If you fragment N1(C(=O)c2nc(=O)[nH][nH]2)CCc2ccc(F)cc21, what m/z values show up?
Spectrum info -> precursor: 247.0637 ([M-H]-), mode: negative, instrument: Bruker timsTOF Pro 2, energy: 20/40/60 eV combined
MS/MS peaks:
Tall	134.042 [C8H5FN-],136.057 [C8H7FN-],247.064 [C11H8FN4O2-]
Medium	81.994
Short	109.046 [C7H6F-]
Collision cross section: 154.5
